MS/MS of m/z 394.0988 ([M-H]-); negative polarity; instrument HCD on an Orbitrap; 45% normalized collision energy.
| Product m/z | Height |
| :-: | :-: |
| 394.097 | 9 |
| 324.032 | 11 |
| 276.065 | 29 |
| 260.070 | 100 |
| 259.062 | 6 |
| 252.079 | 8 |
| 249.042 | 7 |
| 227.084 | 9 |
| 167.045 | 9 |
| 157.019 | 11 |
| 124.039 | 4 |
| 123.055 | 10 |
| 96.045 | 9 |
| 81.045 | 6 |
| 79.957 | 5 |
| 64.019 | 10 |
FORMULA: C18H22ClN3O3S
FRAGMENTS: 259.062 C14H12ClN2O-; 157.019 C6H7NO2S-; 79.957 O3S-
CLASS: Carboxylic acid derivatives
NAME: N-[(2-CHLOROPHENYL)METHYL]-3,5-DIMETHYL-4-(PYRROLIDINE-1-SULFONYL)-1H-PYRROLE-2-CARBOXAMIDE
SMILES: Cc1[nH]c(C(=O)NCc2ccccc2Cl)c(C)c1S(=O)(=O)N1CCCC1
